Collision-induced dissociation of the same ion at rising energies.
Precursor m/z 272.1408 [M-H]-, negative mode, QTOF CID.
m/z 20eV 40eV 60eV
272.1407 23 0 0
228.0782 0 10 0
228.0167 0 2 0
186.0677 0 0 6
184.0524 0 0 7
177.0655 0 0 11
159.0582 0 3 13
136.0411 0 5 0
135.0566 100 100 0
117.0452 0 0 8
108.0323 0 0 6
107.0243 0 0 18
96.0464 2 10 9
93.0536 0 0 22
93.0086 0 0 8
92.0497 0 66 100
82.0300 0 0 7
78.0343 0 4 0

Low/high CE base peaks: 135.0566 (C7H7N2O-) / 92.0497 (C6H6N-).
fragments	228.0782 C12H10N3O2-, 135.0566 C7H7N2O-, 92.0497 C6H6N-
formula	C15H19N3O2
smiles	N(C(=O)c1cncc(C)c1)C(CC)c1c(C)noc1C
